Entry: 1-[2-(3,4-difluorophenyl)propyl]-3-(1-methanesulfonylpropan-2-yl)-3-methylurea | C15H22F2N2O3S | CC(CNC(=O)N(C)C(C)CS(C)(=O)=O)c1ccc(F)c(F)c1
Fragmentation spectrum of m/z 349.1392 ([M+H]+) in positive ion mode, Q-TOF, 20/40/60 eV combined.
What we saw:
- strong, 30-100%: 152.0748 [C5H14NO2S+]
- medium, 5-30%: 154.0711 95.0162 [C2H7O2S+] 72.0810 [C4H10N+]
- weak, 0-5%: 127.0359 [C7H5F2+] 121.0322 [C4H9O2S+]
